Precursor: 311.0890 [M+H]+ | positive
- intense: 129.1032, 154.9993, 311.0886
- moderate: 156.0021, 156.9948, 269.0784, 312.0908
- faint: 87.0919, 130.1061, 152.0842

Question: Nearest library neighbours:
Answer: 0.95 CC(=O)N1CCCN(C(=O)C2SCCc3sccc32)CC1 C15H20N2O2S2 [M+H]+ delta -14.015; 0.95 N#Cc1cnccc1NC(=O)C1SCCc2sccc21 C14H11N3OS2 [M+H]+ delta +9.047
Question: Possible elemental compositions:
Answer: C10H15FN2O8 (+1.5 ppm), C14H18N2O2S2 (+2.4 ppm), C12H7FN10 (-7.1 ppm); 64 CHNOPSFCl formulas within 10 ppm
Question: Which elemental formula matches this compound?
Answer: C14H18N2O2S2
Question: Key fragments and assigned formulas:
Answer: 269.0784 C12H17N2OS2+; 154.9993 C7H7S2+; 129.1032 C6H13N2O+
Question: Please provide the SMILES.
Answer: CC(=O)N1CCN(C(=O)C2SCCc3sccc32)CC1
Question: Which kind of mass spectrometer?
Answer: Bruker timsTOF Pro 2
Question: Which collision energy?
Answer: 20 eV
Question: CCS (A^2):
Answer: 168.9
